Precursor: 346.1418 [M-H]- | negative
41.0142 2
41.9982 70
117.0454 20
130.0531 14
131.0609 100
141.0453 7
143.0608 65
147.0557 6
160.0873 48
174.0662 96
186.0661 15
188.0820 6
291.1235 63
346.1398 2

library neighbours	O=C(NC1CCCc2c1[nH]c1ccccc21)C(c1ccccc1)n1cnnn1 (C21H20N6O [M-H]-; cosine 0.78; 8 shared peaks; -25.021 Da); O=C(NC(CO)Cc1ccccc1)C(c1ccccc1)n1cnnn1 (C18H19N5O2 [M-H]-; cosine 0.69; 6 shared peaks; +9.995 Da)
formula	C18H17N7O
precursor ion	C18H16N7O-
fragments	143.0608 C9H7N2-; 131.0609 C8H7N2-; 41.9982 CNO-
smiles	O=C(NCCc1nc2ccccc2[nH]1)C(c1ccccc1)n1cnnn1
instrument	Orbitrap ID-X, MSn scans merged into one pseudo-MS2
collision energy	NCE 15/20/40/60 merged
